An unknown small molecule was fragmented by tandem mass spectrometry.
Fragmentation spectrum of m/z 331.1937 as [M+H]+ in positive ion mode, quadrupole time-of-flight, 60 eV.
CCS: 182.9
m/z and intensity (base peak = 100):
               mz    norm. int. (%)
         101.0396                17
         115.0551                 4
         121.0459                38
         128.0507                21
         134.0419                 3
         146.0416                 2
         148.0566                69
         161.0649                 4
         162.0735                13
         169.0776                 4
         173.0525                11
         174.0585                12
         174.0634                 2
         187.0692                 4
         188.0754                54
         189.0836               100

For [M+H]+ the neutral molecule weighs 331.1937 - 1.0073 = 330.1864.
Mass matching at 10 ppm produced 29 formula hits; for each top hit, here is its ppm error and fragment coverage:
C18H23FN4O +2.5 ppm, 99%
C8H21F3N10O +3.7 ppm, 57%
C11H20F2N10 +7.2 ppm, 60%
C13H26N6O2S +8.0 ppm, 76%
The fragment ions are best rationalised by C18H23FN4O (delta +2.5 ppm, RDBE 9).
MS2 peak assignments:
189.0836 C11H10FN2+, loss of C7H14N2O
188.0754 C11H9FN2+, loss of C7H15N2O
174.0585 C10H7FN2+, loss of C8H17N2O
173.0525 C10H6FN2+, loss of C8H18N2O
169.0776 C8H10FN2O+, loss of C10H14N2
Result: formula C18H23FN4O, SMILES Cn1ccnc1C(NC(=O)NC1CCCCC1)c1cccc(F)c1
